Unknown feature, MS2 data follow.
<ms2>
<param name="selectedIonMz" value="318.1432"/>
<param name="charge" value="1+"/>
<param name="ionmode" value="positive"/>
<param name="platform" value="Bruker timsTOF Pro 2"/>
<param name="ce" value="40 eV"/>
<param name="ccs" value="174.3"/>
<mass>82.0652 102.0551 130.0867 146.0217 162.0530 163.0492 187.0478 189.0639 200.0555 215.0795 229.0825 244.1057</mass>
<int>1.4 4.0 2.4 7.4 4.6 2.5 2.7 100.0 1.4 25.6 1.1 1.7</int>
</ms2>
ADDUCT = [M+H]+
FRAGMENTS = 215.0795 C10H10F3N2+, 189.0639 C8H8F3N2+, 146.0217 C6H3F3N+, 102.0551 C4H8NO2+
FORMULA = C14H18F3N3O2
RDBE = 6
GROUPS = ester; tertiary amine; aniline nitrogen; pyridine; piperazine; trifluoromethyl
NAME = ethyl 2-{4-[5-(trifluoromethyl)pyridin-2-yl]piperazin-1-yl}acetate
SMILES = c1(N2CCN(CC(=O)OCC)CC2)ccc(C(F)(F)F)cn1
